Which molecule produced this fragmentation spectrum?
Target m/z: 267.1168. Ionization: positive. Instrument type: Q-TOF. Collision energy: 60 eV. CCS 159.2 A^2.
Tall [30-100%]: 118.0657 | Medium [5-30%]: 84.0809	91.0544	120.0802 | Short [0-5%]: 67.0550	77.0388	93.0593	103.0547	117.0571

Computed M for [M+H]+: 267.1168 - 1.0073 = 266.1095
Mass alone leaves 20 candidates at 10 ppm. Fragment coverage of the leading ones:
C11H12F2N6 +1.4 ppm, 99%
C13H18N2O2S +2.3 ppm, 100%
C8H13F3N6O -2.9 ppm, 42%
Preferred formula C13H18N2O2S -- +2.3 ppm, RDBE 6, strongest fragment support.
Formulas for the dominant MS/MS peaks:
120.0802 C8H10N+, loss of C5H9NO2S
118.0657 C8H8N+, loss of C5H11NO2S
91.0544 C7H7+, loss of C6H12N2O2S; benzyl/tropylium
84.0809 C5H10N+, loss of C8H9NO2S; tetrahydropyridinium (piperidine type)
77.0388 C6H5+, loss of C7H14N2O2S; phenyl
Annotation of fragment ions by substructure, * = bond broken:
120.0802 *N1CCc2ccccc21
118.0657 *N1CCc2ccccc21
91.0544 *Cc1ccccc1*
84.0809 *C1CCCNC1
Annotation: c1cccc2c1N(S(=O)(=O)C1CCCNC1)CC2, C13H18N2O2S
